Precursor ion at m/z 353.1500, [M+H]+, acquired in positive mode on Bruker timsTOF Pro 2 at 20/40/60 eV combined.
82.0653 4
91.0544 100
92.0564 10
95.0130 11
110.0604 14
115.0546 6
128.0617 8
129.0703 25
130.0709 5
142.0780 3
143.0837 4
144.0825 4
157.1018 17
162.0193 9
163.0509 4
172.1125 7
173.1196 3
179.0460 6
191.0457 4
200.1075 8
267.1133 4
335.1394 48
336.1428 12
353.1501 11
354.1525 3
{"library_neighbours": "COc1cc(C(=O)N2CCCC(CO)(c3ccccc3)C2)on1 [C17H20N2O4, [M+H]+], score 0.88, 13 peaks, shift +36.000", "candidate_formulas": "C13H26ClN4O3P (-1.1 ppm), C20H20N2O4 (+1.2 ppm), C17H24ClF3O2 (+2.9 ppm), C15H21ClN6O2 (+3.6 ppm), C15H26FO6P (-6.8 ppm); 76 CHNOPSFCl formulas within 10 ppm", "formula": "C20H20N2O4", "neutral_losses": "H2O (water) to 335.1394", "smiles": "O=C(c1cc(-c2ccco2)on1)N1CCCC(CO)(c2ccccc2)C1"}
